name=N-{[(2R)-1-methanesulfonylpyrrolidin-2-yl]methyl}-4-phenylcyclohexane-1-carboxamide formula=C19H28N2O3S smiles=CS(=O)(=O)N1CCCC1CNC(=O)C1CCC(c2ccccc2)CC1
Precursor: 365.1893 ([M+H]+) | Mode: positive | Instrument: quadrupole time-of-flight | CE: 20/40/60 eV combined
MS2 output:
LARGE (>30%): 365.1904 [C19H29N2O3S+]	179.0856	91.0549 [C7H7+]
MEDIUM (5-30%): 162.0592 [C6H12NO2S+]	159.1178 [C12H15+]	117.0706 [C9H9+]	84.0820 [C5H10N+]	81.0710 [C6H9+]
SMALL (<5%): 108.0120 [C2H6NO2S+]
CCS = 193.3
